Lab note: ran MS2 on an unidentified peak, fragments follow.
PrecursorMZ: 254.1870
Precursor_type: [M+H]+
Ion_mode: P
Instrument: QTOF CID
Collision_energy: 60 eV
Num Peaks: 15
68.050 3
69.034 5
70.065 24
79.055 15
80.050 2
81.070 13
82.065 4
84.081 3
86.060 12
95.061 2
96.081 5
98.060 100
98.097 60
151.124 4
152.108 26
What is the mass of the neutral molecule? 253.1790. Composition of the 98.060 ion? C5H8NO+. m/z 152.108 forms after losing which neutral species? C4H10N2O. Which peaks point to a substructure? 70.065 = pyrrolinium (proline/pyrrolidine immonium). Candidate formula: C13H23N3O2. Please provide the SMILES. NCC1CCCCN1C(=O)CCN1CCCC1=O.
